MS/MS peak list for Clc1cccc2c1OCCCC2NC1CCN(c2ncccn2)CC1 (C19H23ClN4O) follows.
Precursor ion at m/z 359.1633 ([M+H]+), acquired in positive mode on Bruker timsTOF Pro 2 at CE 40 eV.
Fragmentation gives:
m/z 108.0559 I 94 (C5H6N3+) / m/z 115.0543 I 25 (C9H7+) / m/z 117.0706 I 121 (C9H9+) / m/z 125.0158 I 220 (C7H6Cl+) / m/z 131.0500 I 62 (C9H7O+) / m/z 134.0717 I 53 (C7H8N3+) / m/z 141.0106 I 92 (C7H6ClO+) / m/z 145.0656 I 345 (C10H9O+) / m/z 146.0731 I 1000 / m/z 153.0474 I 71 (C9H10Cl+) / m/z 162.1032 I 292 (C9H12N3+) / m/z 181.0419 I 859 (C10H10ClO+)
